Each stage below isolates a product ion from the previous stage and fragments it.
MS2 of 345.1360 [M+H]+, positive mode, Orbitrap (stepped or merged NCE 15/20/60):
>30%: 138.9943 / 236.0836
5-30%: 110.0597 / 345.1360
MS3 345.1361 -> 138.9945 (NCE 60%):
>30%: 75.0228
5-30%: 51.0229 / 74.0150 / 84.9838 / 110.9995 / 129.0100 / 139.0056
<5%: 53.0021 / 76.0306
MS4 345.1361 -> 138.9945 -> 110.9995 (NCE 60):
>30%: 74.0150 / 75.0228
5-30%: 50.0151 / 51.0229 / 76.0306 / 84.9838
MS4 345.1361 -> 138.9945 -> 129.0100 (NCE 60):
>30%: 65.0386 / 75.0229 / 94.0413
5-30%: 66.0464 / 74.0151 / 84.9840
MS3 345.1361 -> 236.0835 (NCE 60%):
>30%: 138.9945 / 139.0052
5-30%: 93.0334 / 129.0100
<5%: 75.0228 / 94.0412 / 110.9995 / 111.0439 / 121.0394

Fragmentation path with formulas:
C19H22ClN2O2+ -(C12H18N2O)-> C7H4ClO+ -(CO)-> C6H4Cl+
C19H22ClN2O2+ -(C6H7NO)-> C13H15ClNO+
1. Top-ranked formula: C19H21ClN2O2
2. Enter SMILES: Cc1cccnc1OCC1CCN(C(=O)c2ccccc2Cl)CC1
